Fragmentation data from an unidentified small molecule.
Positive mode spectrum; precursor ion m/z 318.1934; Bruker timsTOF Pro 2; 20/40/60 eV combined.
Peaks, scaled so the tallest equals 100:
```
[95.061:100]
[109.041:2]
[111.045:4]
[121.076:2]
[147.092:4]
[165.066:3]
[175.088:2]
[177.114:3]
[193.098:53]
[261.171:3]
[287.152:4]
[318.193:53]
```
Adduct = [M+H]+
Neutral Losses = CH5N (methylamine) to 287.152
Formula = C16H23N5O2
Smiles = CN(Cc1cnn(C)c1)C(=O)C1CCCOC1c1nccn1C
